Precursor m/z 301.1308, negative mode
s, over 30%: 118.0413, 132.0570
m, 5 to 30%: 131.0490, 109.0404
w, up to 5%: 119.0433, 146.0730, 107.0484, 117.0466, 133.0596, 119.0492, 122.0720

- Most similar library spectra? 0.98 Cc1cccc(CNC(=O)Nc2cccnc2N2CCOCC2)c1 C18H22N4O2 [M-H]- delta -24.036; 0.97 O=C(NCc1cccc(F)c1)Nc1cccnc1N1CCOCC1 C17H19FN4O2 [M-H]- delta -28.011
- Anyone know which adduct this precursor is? [M-H]-
- Give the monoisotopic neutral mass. 302.1379
- Possible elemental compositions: C15H18N4O3 (+0.6 ppm), C15H26O2S2 (+2.2 ppm), C13H17F3N4O (+8.7 ppm); 34 CHNOPSFCl formulas within 10 ppm
- Predicted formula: C15H18N4O3
- What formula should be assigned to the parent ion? C15H17N4O3-
- Main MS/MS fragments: 132.0570 C7H6N3-; 118.0413 C6H4N3-; 109.0404 C5H5N2O-
- Top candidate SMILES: c1(CNC(=O)Nc2cccnc2N2CCOCC2)ccoc1
- Instrument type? Bruker timsTOF Pro 2
- CE: 60 eV
- Collision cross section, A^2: 172.9
